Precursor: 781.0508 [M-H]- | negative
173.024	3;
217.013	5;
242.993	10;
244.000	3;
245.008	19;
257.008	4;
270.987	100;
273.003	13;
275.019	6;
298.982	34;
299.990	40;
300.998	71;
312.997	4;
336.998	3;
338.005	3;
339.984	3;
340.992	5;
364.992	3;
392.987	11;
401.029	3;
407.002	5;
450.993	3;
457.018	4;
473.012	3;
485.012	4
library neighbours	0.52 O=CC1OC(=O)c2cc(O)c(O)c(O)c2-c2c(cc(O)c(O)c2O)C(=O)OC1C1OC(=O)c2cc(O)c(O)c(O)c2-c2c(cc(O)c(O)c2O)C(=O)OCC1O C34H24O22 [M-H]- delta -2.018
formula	C34H22O22
class	Tannins / Hydrolyzable tannins
np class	Shikimates and Phenylpropanoids; Phenolic acids (C6-C1)
name	Punicalin
smiles	O=C1OCC2OC(O)C(O)C(O)C2OC(=O)c2cc(O)c(O)c(O)c2-c2c(O)c(O)c3oc(=O)c4c(c(O)c(O)c5oc(=O)c2c3c54)-c2c1cc(O)c(O)c2O
reported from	Punica granatum, Terminalia catappa, Terminalia chebula, among others
instrument	Orbitrap ID-X
collision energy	60% (normalized)
